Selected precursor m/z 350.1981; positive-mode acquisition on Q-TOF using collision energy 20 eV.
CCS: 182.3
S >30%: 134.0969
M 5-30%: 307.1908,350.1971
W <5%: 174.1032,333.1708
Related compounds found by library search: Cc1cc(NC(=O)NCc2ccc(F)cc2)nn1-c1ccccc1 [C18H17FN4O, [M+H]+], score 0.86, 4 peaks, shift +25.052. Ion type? [M+H]+. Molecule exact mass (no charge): 349.1903. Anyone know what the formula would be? C20H23N5O. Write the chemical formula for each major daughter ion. 333.1708 C20H21N4O+; 174.1032 C10H12N3+; 134.0969 C9H12N+. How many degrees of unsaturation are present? 12. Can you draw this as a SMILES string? CN(C)c1cccc(CNC(=O)Nc2nn(C)cc2-c2ccccc2)c1.
